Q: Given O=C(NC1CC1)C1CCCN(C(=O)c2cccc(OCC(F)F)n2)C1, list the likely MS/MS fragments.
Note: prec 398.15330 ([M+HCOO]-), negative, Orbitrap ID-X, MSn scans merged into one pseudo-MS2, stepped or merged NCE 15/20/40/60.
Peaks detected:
Major [30-100%]	44.99766
Moderate [5-30%]	332.14094	352.14714
Minor [0-5%]	288.13455
